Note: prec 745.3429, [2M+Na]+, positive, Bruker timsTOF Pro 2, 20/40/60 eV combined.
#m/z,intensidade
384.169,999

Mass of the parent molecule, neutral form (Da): 361.1790. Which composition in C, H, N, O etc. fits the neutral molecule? C22H23N3O2.
